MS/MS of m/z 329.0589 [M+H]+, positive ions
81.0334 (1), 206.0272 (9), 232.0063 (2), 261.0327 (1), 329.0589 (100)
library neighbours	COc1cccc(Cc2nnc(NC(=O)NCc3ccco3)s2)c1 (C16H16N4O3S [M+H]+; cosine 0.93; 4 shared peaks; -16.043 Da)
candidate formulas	C16H12N2O4S (-0.5 ppm), C9H15ClFN4O4P (+3.9 ppm), C8H17Cl2F3N4S (+4.0 ppm); 56 CHNOPSFCl formulas within 5 ppm
formula	C16H12N2O4S
rdbe	12
smiles	O=C(NCc1ccoc1)c1cnc(-c2ccc3c(c2)OCO3)s1
instrument	Orbitrap ID-X
collision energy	NCE 20%
